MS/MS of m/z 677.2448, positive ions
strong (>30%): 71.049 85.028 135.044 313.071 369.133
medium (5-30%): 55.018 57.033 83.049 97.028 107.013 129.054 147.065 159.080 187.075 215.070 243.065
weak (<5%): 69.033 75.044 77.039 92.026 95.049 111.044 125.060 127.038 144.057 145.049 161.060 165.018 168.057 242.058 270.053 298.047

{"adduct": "[M+H]+", "formula": "C33H40O15", "class": "Flavonoid glycosides", "np_class": "Shikimates and Phenylpropanoids; Flavonoids", "groups": "phenol, alcohol, methoxy, glycoside, benzene ring, prenyl", "name": "Sagittatoside A", "smiles": "CC1OC(Oc2c(-c3ccc(OC)cc3)oc3c(CC=C(C)C)c(O)cc(O)c3c2=O)C(OC2OC(CO)C(O)C(O)C2O)C(O)C1O", "instrument": "Orbitrap ID-X, MSn scans merged into one pseudo-MS2", "collision_energy": "NCE 15/20/30/40/60 merged"}
